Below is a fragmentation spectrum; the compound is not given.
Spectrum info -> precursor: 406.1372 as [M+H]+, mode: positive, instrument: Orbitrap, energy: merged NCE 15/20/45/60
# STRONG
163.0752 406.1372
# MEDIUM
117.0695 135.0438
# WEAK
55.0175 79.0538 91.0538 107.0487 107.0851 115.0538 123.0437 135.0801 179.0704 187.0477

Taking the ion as [M+H]+, the neutral mass is 406.1372 - 1.0073 = 405.1299 Da.
Taking C20H18F3N3O3 from the 77 candidates at 5 ppm (-0.3 ppm error, RDBE 12).
Fragment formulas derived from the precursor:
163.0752 C10H11O2+, loss of C10H8F3N3O
135.0801 C9H11O+, loss of C11H8F3N3O2
135.0438 C8H7O2+, loss of C12H12F3N3O
117.0695 C9H9+, loss of C11H10F3N3O3
107.0487 C7H7O+, loss of C13H12F3N3O2; hydroxybenzyl
79.0538 C6H7+, loss of C14H12F3N3O3
Interpreted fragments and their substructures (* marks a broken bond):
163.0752 *Cc1ccc2c(c1)OCCCO2
Confirmed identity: N-[(3,4-DIHYDRO-2H-1,5-BENZODIOXEPIN-7-YL)METHYL]-2-[2-(TRIFLUOROMETHYL)-1H-1,3-BENZODIAZOL-1-YL]ACETAMIDE, C20H18F3N3O3, O=C(Cn1c(C(F)(F)F)nc2ccccc21)NCc1ccc2c(c1)OCCCO2
